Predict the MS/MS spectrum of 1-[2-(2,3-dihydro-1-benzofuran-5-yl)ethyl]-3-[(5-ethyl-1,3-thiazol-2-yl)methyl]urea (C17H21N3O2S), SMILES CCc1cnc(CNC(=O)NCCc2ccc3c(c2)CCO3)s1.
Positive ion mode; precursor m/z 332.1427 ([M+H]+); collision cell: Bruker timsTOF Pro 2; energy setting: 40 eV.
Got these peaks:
moz = [126.038,99.027,147.081,143.065,169.044]
y = [100,16,11,3,3]
Ion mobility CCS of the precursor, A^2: 170.3
